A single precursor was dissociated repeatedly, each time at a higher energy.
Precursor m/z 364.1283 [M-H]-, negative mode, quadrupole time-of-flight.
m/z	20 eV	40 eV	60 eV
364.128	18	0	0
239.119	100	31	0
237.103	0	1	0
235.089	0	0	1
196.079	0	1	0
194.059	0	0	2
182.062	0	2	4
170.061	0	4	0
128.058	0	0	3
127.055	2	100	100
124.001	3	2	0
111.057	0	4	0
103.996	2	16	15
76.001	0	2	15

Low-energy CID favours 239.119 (C15H15N2O-), whereas high-energy CID favours 127.055 (C10H7-).
{"formula": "C18H18F3N3O2", "smiles": "O=C(NCC(F)(F)F)N1CCN(C(=O)c2cccc3ccccc23)CC1", "name": "4-(naphthalene-1-carbonyl)-N-(2,2,2-trifluoroethyl)piperazine-1-carboxamide"}
